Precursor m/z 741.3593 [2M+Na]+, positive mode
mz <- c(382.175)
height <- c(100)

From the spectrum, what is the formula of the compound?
C19H25N3O4
For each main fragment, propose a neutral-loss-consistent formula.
382.175 C19H25N3NaO4+
MS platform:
Bruker timsTOF Pro 2
Which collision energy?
40 eV
Collision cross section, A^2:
269.1
